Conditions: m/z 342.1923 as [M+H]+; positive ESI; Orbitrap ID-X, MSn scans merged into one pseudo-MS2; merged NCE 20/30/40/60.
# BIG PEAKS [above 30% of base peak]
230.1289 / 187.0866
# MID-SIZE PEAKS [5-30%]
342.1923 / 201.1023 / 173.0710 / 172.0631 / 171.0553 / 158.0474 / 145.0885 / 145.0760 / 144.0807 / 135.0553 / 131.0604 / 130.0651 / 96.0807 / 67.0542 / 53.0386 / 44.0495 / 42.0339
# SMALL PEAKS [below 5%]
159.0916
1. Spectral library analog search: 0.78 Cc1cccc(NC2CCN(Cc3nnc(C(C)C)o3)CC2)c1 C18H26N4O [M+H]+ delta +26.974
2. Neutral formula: C18H23N5O2
3. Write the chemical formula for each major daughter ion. 230.1289 C13H16N3O+; 187.0866 C11H11N2O+; 173.0710 C10H9N2O+
4. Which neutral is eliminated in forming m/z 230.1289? C5H8N2O
5. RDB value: 10
6. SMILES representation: CC(C)c1noc(CN2CCC(n3c(=O)[nH]c4ccccc43)CC2)n1
